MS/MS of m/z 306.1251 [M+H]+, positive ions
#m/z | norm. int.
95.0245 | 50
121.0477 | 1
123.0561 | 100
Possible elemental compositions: C15H16FN3O3 (+0.8 ppm), C10H20ClN7S (-3.7 ppm), C9H17FN7O2P (+4.2 ppm), C9H18F3N3O5 (-6.7 ppm), C9H21ClFN3O5 (+8.0 ppm); 41 CHNOPSFCl formulas within 10 ppm. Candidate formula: C15H16FN3O3. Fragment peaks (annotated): 95.0245 C4H3N2O+. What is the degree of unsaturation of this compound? 9. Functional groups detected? carboxylic acid, amide, benzene ring, pyrazole, aryl fluoride. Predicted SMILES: CCn1cc(C(=O)NCC(C(=O)O)c2ccc(F)cc2)cn1. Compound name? 3-[(1-ethyl-1H-pyrazol-4-yl)formamido]-2-(4-fluorophenyl)propanoic acid. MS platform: Bruker timsTOF Pro 2. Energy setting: 40 eV. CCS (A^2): 169.8.
